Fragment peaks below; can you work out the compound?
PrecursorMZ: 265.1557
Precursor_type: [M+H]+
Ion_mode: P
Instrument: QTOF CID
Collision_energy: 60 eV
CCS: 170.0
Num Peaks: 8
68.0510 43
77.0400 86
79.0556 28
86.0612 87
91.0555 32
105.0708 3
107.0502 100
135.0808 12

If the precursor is [M+H]+, then M = 265.1557 - 1.0073 = 264.1484 Da.
13 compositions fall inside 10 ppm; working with C14H20N2O3 (+3.9 ppm; RDBE 6).
Going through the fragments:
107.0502 C7H7O+, loss of C7H14N2O2
91.0555 C7H7+, loss of C7H14N2O3; benzyl/tropylium
86.0612 C4H8NO+, loss of C10H13NO2
77.0400 C6H5+, loss of C8H16N2O3; phenyl
68.0510 C4H6N+, loss of C10H15NO3
The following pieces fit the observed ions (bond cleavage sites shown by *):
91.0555 *Cc1cccc(*)c1
86.0612 *C1CC(O)CN1
77.0400 *c1cccc(*)c1
68.0510 *C1CNC(*)C1
Output: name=N-[(3-ethoxyphenyl)methyl]-4-hydroxypyrrolidine-2-carboxamide; formula=C14H20N2O3; smiles=CCOc1cccc(CNC(=O)C2CC(O)CN2)c1
